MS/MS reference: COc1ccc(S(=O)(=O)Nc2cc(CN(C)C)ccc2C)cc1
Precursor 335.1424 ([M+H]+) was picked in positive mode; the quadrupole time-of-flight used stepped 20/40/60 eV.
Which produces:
INTENSE (above 30% of base peak)	290.0852 [C15H16NO3S+], 119.0733 [C8H9N+], 107.0495 [C7H7O+], 171.0117 [C7H7O3S+], 77.0386 [C6H5+], 335.1428 [C17H23N2O3S+]
MODERATE (5-30%)	123.0446, 91.0543 [C7H7+], 92.0259 [C6H4O+], 226.1226, 211.0995, 134.0607
CCS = 181.1
